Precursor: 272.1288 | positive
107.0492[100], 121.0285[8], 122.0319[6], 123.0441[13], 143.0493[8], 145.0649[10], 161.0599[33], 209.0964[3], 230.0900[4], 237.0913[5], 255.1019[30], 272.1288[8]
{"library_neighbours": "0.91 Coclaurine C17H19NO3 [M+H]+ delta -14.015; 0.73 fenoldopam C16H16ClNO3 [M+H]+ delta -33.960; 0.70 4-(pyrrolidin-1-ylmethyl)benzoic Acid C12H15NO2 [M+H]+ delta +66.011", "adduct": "[M+H]+", "candidate_formulas": "C9H23ClN3O2P (-0.4 ppm), C11H20F3NOS (-0.9 ppm), C7H19FN5O3P (+2.1 ppm), C16H17NO3 (+2.5 ppm); 10 CHNOPSFCl formulas within 5 ppm", "formula": "C16H17NO3", "diagnostic_ions": "107.0492 = hydroxybenzyl", "smiles": "N1CCc2cc(O)c(O)cc2C1Cc1ccc(O)cc1", "name": "Norcoclaurine", "reported_from": "Gnetum parvifolium, Nelumbo nucifera, Gnetum montanum, Aconitum triphyllum, among others", "instrument": "Orbitrap ID-X", "collision_energy": "30% (normalized)"}
